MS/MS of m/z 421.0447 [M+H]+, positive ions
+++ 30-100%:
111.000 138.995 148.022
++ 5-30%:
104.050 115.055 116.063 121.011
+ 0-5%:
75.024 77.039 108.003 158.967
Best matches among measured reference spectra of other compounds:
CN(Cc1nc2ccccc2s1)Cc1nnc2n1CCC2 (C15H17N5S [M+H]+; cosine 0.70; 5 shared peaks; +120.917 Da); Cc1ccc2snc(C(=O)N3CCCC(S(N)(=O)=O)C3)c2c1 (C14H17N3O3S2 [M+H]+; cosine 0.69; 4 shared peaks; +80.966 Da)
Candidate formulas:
C19H17ClN2O3S2 (+1.2 ppm), C19H9ClF4N4O (-6.4 ppm), C14H15ClF2N6OS2 (-7.4 ppm); 319 CHNOPSFCl formulas within 10 ppm
Predicted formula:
C19H17ClN2O3S2
Ion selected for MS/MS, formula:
C19H18ClN2O3S2+
Fragment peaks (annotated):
148.022 C8H6NS+; 111.000 C6H4Cl+
Output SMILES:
CN(Cc1nc2ccccc2s1)C(=O)C1(S(=O)(=O)c2ccc(Cl)cc2)CC1
Instrument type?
Bruker timsTOF Pro 2
CE:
60 eV
Collision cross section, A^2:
191.3
